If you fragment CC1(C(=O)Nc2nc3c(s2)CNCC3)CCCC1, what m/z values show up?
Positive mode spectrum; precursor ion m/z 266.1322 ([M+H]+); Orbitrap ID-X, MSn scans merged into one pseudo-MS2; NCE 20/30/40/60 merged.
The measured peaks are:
```text
mz[55.0543]=40 [C4H7+]
mz[83.0855]=91 [C6H11+]
mz[237.1059]=100 [C12H17N2OS+]
mz[266.1325]=16 [C13H20N3OS+]
```
